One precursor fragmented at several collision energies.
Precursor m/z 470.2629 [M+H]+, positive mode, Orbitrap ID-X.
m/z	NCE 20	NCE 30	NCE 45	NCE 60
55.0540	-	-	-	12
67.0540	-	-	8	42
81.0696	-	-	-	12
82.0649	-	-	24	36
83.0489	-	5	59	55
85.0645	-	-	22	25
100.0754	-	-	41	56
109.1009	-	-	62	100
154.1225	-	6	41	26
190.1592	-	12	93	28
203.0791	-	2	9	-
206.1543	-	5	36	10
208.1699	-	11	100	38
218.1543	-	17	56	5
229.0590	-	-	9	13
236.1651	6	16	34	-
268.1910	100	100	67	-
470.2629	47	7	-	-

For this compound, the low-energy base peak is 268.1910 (C15H26NO3+) and the high-energy base peak is 109.1009 (C8H13+).
Major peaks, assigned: 268.1910 C15H26NO3+; 236.1651 C14H22NO2+; 229.0590 C10H8F3N2O+; 218.1543 C14H20NO+; 208.1699 C13H22NO+; 206.1543 C13H20NO+; 190.1592 C13H20N+; 154.1225 C9H16NO+
Assigned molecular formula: C24H34F3N3O3
Suggested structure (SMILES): COC1COCCC1NC1CCC(C(=O)N2CCc3ncc(C(F)(F)F)cc3C2)(C(C)C)C1
